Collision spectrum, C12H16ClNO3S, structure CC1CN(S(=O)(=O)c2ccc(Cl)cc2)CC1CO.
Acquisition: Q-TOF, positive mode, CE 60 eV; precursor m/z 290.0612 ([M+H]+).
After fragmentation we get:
74.0156	9
75.0235	30
80.0497	3
84.9848	3
96.0812	4
111.0002	100
139.0060	4
Ion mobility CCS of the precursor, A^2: 157.9
